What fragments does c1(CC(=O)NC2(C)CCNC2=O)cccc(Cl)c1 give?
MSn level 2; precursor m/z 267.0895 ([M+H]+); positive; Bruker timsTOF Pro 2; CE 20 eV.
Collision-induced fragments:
over 30%: 115.087
5 to 30%: 87.092 98.060 125.016 267.090
